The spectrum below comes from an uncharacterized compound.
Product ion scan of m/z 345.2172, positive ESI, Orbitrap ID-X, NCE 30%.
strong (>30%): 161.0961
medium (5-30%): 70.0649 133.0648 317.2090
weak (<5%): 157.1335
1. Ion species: [M+H]+
2. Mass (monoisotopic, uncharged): 344.2100
3. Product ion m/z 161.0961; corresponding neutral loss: C9H16N2O2
4. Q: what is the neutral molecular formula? C20H28N2O3
5. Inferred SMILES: COc1ccc(C2(C(=O)N3CCC(N(C)C(C)=O)CC3)CCC2)cc1
